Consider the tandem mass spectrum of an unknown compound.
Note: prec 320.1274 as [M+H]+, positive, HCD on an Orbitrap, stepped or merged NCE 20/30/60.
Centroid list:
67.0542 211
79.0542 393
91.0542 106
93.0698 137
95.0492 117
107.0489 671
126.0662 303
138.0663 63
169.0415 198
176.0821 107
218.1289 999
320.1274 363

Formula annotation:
C15H18ClN5O
Any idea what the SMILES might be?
Cn1ccnc(N2C3CCC2CC(n2cc(Cl)cn2)C3)c1=O
